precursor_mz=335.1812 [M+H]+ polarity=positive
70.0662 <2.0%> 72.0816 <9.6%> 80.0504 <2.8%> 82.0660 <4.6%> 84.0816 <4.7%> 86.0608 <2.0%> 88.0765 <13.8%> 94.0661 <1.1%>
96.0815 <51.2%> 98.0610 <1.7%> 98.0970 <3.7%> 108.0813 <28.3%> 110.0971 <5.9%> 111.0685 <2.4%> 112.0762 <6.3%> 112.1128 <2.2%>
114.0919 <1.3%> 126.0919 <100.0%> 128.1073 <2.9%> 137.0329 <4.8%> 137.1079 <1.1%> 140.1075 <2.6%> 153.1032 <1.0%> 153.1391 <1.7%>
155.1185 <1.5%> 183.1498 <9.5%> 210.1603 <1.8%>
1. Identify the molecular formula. C13H21F3N6O
2. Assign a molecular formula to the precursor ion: C13H22F3N6O+
3. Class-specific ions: 84.0816 = tetrahydropyridinium (piperidine type)
4. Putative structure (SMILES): CCN1CCC2OCCN(Cc3nnnn3CC(F)(F)F)C2C1
5. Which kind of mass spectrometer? Bruker timsTOF Pro 2
6. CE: 40 eV
7. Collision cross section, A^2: 172.2
